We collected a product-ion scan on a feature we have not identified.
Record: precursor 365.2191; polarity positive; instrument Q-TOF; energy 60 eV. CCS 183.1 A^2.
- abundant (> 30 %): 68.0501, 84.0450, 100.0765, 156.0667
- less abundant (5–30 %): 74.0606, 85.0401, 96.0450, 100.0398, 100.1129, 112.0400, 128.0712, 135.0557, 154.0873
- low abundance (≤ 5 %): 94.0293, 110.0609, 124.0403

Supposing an [M+H]+ ion, M works out to 365.2191 - 1.0073 = 364.2118 Da.
formula_candidates=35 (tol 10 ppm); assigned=C18H28N4O4; error=+2.1 ppm; rdbe=7
Fragments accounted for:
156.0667 C7H10NO3+, loss of C11H19N3O
135.0557 C7H7N2O+, loss of C11H22N2O3
128.0712 C6H10NO2+, loss of C12H19N3O2
100.0765 C5H10NO+, loss of C13H19N3O3
100.0398 C4H6NO2+, loss of C14H23N3O2
96.0450 C5H6NO+, loss of C13H23N3O3
85.0401 C3H5N2O+, loss of C15H24N2O3
84.0450 C4H6NO+, loss of C14H23N3O3
68.0501 C4H6N+, loss of C14H23N3O4
Annotation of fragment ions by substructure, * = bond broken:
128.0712 *C(=O)N1CC(OC)CC1*
100.0765 *C1CC(OC)CN1*
96.0450 *C1CC(OC)CN1*
85.0401 *c1nnc(C)o1
Correct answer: C1C(=O)N(C(CC)CC)CC1C(=O)N1CC(OC)CC1c1nnc(C)o1 with formula C18H28N4O4
